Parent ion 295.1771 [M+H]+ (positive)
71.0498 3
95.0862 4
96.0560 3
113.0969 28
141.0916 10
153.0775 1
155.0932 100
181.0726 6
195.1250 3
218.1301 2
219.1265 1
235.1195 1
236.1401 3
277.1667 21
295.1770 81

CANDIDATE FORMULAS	C11H23FN4O4 (-1.7 ppm), C14H22N4O3 (+2.2 ppm), C12H24F2N4S (+2.9 ppm), C14H30O2S2 (+3.7 ppm), C14H25ClF2N2 (+8.1 ppm); 13 CHNOPSFCl formulas within 10 ppm
FORMULA	C14H22N4O3
SMILES	CCC1OCCCC1C(=O)Nc1cnn(CC(=O)NC)c1
INSTRUMENT	Bruker timsTOF Pro 2
COLLISION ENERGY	20 eV
CCS	176.3
